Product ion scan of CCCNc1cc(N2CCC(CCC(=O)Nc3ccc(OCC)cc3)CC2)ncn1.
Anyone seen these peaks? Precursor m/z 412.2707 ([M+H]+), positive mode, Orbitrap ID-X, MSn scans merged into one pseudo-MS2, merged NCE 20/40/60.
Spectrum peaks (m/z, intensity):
Big peaks, > 30 % at m/z 67.0290 138.0911 [C8H12NO+] 153.1133 [C7H13N4+] 165.1134 [C8H13N4+] 191.1290 [C10H15N4+] 257.1761 [C15H21N4+] 275.1869 [C15H23N4O+] 412.2705 [C23H34N5O2+].
Mid-size peaks, 5–30 % at m/z 45.0447 56.0494 [C3H6N+] 57.0446 65.0384 [C5H5+] 95.0603 122.0712 [C6H8N3+] 149.0821 [C7H9N4+] 193.0854.
